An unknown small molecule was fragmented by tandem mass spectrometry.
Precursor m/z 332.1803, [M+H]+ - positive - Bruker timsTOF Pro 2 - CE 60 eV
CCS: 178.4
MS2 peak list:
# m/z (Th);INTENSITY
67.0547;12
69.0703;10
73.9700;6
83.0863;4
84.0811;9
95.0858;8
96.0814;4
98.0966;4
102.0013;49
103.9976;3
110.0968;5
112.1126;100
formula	C18H25N3OS
groups	tertiary amine, thioether, benzene ring, pyrrolidine
smiles	CC1CCN(CCSc2nnc(CC(C)c3ccccc3)o2)C1
